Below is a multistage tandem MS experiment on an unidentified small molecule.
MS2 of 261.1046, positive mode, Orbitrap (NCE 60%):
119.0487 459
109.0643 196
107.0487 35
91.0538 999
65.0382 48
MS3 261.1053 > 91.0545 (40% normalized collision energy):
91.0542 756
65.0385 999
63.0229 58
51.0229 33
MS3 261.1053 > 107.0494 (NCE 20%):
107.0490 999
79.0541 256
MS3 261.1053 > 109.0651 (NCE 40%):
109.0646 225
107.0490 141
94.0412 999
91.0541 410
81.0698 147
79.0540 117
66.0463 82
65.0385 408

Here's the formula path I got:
C14H17N2OS+ -(C7H10N2OS)-> C7H7+
C14H17N2OS+ -(C7H10N2S)-> C7H7O+
{"adduct": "[M+H]+", "formula": "C14H16N2OS", "smiles": "Cc1ccccc1C(=O)Nc1ncc(C(C)C)s1"}
